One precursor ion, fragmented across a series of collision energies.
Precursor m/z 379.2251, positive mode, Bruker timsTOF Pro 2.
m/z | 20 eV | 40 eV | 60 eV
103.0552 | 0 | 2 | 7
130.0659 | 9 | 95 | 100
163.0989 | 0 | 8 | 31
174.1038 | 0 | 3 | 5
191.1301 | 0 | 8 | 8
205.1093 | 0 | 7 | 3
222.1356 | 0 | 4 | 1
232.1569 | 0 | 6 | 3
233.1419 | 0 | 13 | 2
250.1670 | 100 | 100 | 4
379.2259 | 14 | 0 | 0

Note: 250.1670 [C12H20N5O+] is the top peak at low CE, replaced by 130.0659 [C9H8N+] once the energy is high.
1. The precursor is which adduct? [M+H]+
2. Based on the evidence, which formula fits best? C21H26N6O
3. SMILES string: C1CC(NCc2ccc3[nH]ccc3c2)CN1c1nc(C(=O)NC)nc(C)c1C
4. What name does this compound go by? 4-[(3R)-3-{[(1H-indol-5-yl)methyl]amino}pyrrolidin-1-yl]-N,5,6-trimethylpyrimidine-2-carboxamide
